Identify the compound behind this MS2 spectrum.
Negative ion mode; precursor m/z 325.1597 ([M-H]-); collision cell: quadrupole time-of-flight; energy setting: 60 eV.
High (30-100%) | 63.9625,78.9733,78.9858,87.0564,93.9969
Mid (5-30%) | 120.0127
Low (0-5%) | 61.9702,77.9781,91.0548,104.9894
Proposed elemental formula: C16H26N2O3S. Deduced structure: c1ccc(C)c(C(CC(C)C)NC(=O)C(C)NS(C)(=O)=O)c1.
